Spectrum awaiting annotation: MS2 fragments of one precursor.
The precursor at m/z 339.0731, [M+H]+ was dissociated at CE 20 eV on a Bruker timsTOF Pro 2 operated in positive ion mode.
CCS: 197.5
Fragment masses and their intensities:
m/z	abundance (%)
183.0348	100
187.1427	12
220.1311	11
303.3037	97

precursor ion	C16H17ClFN2OS+
formula	C16H16ClFN2OS
rdbe	9
groups	amide; secondary amine; benzene ring; thiophene; aryl fluoride; aryl chloride
smiles	NC(=O)c1csc(CNC(c2ccc(F)c(Cl)c2)C2CC2)c1
